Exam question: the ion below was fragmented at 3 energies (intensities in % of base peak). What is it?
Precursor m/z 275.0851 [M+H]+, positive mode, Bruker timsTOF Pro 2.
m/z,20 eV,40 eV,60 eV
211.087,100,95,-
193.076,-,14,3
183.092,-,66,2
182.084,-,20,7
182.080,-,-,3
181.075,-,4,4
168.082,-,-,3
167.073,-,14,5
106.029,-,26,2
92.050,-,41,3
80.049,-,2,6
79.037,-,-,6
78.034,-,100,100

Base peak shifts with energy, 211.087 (C13H11N2O+) first, then 78.034 (C5H4N+) at the top of the ramp.
Major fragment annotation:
211.087 C13H11N2O+; 193.076 C13H9N2+; 183.092 C12H11N2+; 182.084 C12H10N2+; 106.029 C6H4NO+; 92.050 C6H6N+; 78.034 C5H4N+
Formula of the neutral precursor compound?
C14H14N2O2S
Compound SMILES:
CS(=O)Cc1ccccc1NC(=O)c1ccccn1
